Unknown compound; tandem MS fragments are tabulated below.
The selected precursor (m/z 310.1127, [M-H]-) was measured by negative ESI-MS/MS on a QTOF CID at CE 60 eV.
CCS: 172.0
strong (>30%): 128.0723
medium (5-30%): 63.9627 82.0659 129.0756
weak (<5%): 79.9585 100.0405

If [M-H]- is correct, the neutral compound is 310.1127 + 1.0073 = 311.1200 Da.
Accurate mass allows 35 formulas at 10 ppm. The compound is C15H21NO4S (+2.7 ppm, 6 rings plus double bonds).
How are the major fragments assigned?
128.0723 C6H10NO2-, loss of C9H10O2S
82.0659 C5H8N-, loss of C10H12O4S
63.9627 O2S-, loss of C15H20NO2
For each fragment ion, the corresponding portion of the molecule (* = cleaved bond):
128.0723 *N1C(C)CCC1C(=O)O
82.0659 *C1CCC(C)N1*
Taken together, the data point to rac-(2R,5R)-1-[(4-ethylphenyl)methanesulfonyl]-5-methylpyrrolidine-2-carboxylic acid (C15H21NO4S; CCc1ccc(CS(=O)(=O)N2C(C)CCC2C(=O)O)cc1).
